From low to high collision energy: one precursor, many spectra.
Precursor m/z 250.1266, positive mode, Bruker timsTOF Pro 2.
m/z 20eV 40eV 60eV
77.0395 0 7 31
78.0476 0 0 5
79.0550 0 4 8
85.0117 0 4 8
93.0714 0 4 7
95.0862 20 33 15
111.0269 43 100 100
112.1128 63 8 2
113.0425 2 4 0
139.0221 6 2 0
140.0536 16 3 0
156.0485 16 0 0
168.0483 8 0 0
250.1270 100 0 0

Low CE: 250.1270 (C14H20NOS+) most intense. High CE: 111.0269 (C6H7S+) most intense.
How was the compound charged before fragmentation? [M+H-H2O]+
For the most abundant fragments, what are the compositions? 156.0485 C7H10NOS+, 140.0536 C7H10NS+, 112.1128 C7H14N+, 111.0269 C6H7S+, 95.0862 C7H11+
Which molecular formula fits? C14H21NO2S
Annotated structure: CC(C(=O)NCC1(O)CCCCC1)c1cccs1
